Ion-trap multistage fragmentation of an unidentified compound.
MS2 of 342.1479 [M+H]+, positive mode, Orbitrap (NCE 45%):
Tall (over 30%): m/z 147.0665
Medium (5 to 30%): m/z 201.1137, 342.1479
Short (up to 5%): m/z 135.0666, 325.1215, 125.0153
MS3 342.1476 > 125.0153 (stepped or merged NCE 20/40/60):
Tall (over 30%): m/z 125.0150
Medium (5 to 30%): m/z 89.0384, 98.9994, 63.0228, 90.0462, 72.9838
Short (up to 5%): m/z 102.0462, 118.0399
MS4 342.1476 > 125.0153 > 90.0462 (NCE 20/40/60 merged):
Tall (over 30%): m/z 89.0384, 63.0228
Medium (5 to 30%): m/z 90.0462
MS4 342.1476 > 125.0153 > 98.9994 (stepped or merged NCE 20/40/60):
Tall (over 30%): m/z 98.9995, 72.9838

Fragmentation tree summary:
C18H21ClN5+ -(C11H15N5)-> C7H6Cl+ -(Cl)-> C7H6+
C18H21ClN5+ -(C11H15N5)-> C7H6Cl+ -(C2H2)-> C5H4Cl+
FORMULA	C18H20ClN5
CLASS	Organoheterocyclic compounds > Piperidines > Benzylpiperidines
SMILES	NC1(Cc2ccc(Cl)cc2)CCN(c2ncnc3[nH]ccc23)CC1
